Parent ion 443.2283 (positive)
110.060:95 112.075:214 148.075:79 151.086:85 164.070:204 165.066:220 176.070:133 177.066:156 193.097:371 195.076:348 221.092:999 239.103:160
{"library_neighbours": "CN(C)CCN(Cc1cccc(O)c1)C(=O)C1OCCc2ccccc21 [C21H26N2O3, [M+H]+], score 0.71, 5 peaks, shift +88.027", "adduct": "[M+H]+", "candidate_formulas": "C23H30N4O5 (-1.3 ppm), C14H32FN8O5P (-1.6 ppm), C14H32F2N10S2 (-2.4 ppm); 61 CHNOPSFCl formulas within 5 ppm", "formula": "C23H30N4O5", "fragments": "221.092 C11H13N2O3+, 195.076 C9H11N2O3+, 193.097 C10H13N2O2+, 177.066 C9H9N2O2+, 176.070 C10H10NO2+, 165.066 C8H9N2O2+, 164.070 C9H10NO2+, 112.075 C6H10NO+", "smiles": "COc1ccc(NC(=O)N2CCC(c3nc(C(=O)N4CCOCC4)c(C)o3)CC2)c(C)c1", "name": "N-(4-METHOXY-2-METHYLPHENYL)-4-[5-METHYL-4-(MORPHOLINE-4-CARBONYL)-1,3-OXAZOL-2-YL]PIPERIDINE-1-CARBOXAMIDE", "instrument": "Orbitrap ID-X", "collision_energy": "NCE 60"}
